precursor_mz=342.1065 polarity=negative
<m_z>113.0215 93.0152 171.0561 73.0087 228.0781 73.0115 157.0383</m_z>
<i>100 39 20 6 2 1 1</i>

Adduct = [M-H]-
Candidate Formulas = C18H15F2N3O2 (+1.6 ppm), C10H19F2N5O4S (+3.5 ppm), C14H24Cl2FNO3 (+6.0 ppm), C11H12F3N9O (+6.1 ppm); 71 CHNOPSFCl formulas within 10 ppm
Formula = C18H15F2N3O2
Smiles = CNC(=O)Cn1ccc2ccc(NC(=O)c3cccc(F)c3F)cc21
Instrument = Bruker timsTOF Pro 2
Collision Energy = 40 eV
Ccs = 180.0
